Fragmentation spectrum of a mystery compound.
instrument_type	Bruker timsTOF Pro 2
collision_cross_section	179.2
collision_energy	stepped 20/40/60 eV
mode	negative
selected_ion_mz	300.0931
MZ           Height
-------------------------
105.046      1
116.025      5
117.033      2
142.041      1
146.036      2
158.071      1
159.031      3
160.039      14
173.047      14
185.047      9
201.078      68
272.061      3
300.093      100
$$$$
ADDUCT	[M-H]-
NEUTRAL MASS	301.0997
PRECURSOR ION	C14H14N5OS-
FRAGMENTS	272.061 C12H10N5OS-, 116.025 C6H2N3-
NEUTRAL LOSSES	C2H4 (ethylene) to 272.061
FORMULA	C14H15N5OS
RDBE	10
GROUPS	amide, pyridine
SMILES	O=C(Nc1nnc(C2CC2)s1)c1ccc(NC2CC2)nc1
